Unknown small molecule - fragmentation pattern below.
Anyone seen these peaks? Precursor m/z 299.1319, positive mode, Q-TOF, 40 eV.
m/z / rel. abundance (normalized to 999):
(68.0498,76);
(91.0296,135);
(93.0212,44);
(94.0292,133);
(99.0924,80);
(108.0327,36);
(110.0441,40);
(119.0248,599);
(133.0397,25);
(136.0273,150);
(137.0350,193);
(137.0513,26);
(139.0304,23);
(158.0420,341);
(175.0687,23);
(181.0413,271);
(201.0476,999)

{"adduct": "[M+H]+", "neutral_mass": "298.1241", "precursor_ion": "C13H17F2N4O2+", "fragments": "201.0476 C8H7F2N2O2+; 181.0413 C8H6FN2O2+; 158.0420 C7H6F2NO+; 137.0350 C6H5N2O2+; 136.0273 C6H4N2O2+; 99.0924 C5H11N2+; 94.0292 C5H4NO+; 91.0296 C5H3N2+", "formula": "C13H16F2N4O2", "smiles": "CC(CC#N)N(C)C(=O)Nc1cccc(OCC(F)F)n1"}
